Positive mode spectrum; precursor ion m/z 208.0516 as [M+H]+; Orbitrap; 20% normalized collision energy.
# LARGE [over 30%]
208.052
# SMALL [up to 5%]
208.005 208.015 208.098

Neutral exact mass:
207.0444
Which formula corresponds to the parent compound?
C9H6FN3O2
What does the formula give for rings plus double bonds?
8
